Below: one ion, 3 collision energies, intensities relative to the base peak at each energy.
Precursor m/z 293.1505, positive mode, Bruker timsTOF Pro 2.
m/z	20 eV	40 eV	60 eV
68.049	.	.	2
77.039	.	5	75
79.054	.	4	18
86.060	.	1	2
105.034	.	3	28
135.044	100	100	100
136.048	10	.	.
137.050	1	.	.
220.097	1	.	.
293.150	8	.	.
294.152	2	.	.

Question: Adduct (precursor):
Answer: [M+H]+
Question: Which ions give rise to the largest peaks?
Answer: 135.044 C8H7O2+; 105.034 C7H5O+; 79.054 C6H7+; 77.039 C6H5+
Question: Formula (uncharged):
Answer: C15H20N2O4
Question: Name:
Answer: N-[(1,3-dioxaindan-5-yl)methyl]-N-ethyl-4-hydroxypyrrolidine-2-carboxamide
Question: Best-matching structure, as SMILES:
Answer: CCN(Cc1ccc2c(c1)OCO2)C(=O)C1CC(O)CN1
